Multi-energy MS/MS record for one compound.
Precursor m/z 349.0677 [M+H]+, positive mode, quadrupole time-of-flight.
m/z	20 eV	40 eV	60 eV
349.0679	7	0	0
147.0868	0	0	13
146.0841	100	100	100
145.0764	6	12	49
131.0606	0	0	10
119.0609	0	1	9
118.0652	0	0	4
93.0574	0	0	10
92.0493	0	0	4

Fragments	146.0841 C9H10N2+, 145.0764 C9H9N2+
Formula	C16H16N2O3S2
Smiles	Cc1cccn2cc(CS(=O)c3ccccc3S(C)(=O)=O)nc12
